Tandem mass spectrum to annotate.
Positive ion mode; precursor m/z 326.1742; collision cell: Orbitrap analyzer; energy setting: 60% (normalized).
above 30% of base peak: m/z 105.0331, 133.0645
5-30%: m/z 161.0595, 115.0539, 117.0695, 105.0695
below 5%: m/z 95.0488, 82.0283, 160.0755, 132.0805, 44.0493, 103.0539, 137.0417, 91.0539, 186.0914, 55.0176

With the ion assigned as [M+H]+, the free molecule has mass 326.1742 - 1.0073 = 325.1669.
Accurate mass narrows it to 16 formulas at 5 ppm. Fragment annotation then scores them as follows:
C15H24ClN5O 0.0 ppm, 99%
C14H24N5O2P +0.5 ppm, 99%
C13H20FN7O2 +2.1 ppm, 99%
C20H23NO3 -2.7 ppm, 98%
C13H23N7OS -4.8 ppm, 99%
Result: C20H23NO3 (-2.7 ppm, RDBE 10). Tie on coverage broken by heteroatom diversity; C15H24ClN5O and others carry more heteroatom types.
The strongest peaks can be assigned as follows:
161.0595 C10H9O2+, loss of C10H15NO
133.0645 C9H9O+, loss of C11H15NO2
117.0695 C9H9+, loss of C11H15NO3
115.0539 C9H7+, loss of C11H17NO3
105.0695 C8H9+, loss of C12H15NO3
105.0331 C7H5O+, loss of C13H19NO2; benzoyl
82.0283 C4H4NO+, loss of C16H20O2
Bond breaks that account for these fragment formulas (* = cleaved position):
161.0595 *C(=O)CCC(=O)c1ccccc1
133.0645 *CCC(=O)c1ccccc1
105.0695 *c1c(C)cccc1C
105.0331 *C(=O)c1ccccc1
These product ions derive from O=C(CCC(=O)NCCOc1c(C)cccc1C)c1ccccc1, molecular formula C20H23NO3.
